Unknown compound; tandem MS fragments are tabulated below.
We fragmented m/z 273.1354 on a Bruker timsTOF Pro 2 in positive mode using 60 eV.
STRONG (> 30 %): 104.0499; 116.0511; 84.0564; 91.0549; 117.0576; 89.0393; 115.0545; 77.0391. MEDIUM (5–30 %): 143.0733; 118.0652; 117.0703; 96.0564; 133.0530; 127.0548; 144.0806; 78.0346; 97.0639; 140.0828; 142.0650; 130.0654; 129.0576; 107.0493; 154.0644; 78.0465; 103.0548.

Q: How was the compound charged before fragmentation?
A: [M+H]+
Q: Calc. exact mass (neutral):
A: 272.1273
Q: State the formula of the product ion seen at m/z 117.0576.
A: C8H7N+
Q: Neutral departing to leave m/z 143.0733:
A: C4H8N3O2
Q: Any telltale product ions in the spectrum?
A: 77.0391 = phenyl
Q: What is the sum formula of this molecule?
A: C14H16N4O2
Q: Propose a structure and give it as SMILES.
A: Cc1cn(CC(O)COc2cccc3[nH]ccc23)nn1
